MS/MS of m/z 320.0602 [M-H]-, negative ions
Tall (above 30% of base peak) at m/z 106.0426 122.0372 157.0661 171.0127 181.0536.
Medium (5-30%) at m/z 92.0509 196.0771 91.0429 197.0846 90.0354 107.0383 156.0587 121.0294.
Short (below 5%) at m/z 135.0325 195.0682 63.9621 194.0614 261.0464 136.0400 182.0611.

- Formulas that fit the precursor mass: C15H15NO5S (+1.2 ppm), C13H17F2NO2S2 (+1.9 ppm), C17H12N3O2P (+2.4 ppm), C11H15NO10 (-6.6 ppm); 71 CHNOPSFCl formulas within 10 ppm
- what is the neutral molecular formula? C15H15NO5S
- Which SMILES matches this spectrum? c1cc(S(=O)(=O)Nc2ccc(C(=O)O)cc2)cc(C)c1OC
- Which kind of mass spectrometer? Bruker timsTOF Pro 2
- CE: 60 eV
- Collision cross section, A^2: 175.9
